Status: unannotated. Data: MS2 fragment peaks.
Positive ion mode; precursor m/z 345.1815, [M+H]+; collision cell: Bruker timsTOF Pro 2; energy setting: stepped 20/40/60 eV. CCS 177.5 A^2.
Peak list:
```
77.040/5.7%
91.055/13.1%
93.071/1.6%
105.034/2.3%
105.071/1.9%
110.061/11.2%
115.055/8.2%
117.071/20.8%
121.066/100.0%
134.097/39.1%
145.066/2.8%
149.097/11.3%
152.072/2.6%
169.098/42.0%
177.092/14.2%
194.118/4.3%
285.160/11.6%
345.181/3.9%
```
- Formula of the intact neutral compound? C19H24N2O4
- Please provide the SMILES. o1nc(C)c(CCC(=O)NC(CC)(C(=O)OC)c2ccccc2)c1C
